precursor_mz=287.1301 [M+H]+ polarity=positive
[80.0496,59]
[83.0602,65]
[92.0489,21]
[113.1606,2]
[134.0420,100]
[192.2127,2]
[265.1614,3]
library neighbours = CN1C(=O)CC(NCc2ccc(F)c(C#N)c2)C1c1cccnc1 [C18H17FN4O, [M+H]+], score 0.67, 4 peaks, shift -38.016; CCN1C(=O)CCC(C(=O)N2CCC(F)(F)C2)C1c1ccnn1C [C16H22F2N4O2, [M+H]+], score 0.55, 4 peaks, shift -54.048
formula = C15H15FN4O
precursor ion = C15H16FN4O+
fragments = 134.0420 C8H5FN+, 92.0489 C6H6N+, 83.0602 C4H7N2+, 80.0496 C5H6N+
rdbe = 10
smiles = N#Cc1ccc(F)c(CNC2CCOC2c2ccn[nH]2)c1
instrument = Bruker timsTOF Pro 2
collision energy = 60 eV
ccs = 185.5
